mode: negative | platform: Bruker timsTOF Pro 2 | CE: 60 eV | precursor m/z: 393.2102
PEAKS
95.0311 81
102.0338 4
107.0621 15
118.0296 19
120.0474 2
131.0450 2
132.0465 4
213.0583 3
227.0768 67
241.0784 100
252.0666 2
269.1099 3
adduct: [M-H]-
formula: C23H27FN4O
rdbe: 12
smiles: Cc1c(C(C)NCc2ccc(NC(=O)c3ccc(F)cc3)cc2)cnn1C(C)C
name: 4-fluoro-N-{4-[({1-[5-methyl-1-(propan-2-yl)-1H-pyrazol-4-yl]ethyl}amino)methyl]phenyl}benzamide
